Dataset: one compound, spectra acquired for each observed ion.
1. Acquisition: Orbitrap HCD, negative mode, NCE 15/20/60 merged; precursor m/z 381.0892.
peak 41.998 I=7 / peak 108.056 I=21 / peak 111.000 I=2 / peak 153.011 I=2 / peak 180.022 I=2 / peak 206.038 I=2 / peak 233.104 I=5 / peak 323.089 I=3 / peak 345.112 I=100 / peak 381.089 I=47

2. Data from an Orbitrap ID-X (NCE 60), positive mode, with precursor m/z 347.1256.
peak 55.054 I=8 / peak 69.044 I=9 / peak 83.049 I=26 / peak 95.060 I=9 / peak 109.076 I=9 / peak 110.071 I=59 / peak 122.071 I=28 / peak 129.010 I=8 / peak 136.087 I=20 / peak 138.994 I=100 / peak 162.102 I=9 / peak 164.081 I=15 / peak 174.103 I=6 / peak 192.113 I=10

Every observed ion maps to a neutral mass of 346.1198 from 381.0892 as [M+Cl]-; 346.1183 from 347.1256 as [M+H]+.
Formula: C17H19ClN4O2
Fragments: from the [M+H]+ precursor, 138.994 C7H4ClO+; 136.087 C7H10N3+; 122.071 C6H8N3+; 110.071 C5H8N3+; 83.049 C5H7O+
Smiles: Cc1nccc(NC2COCCC2NC(=O)c2ccc(Cl)cc2)n1
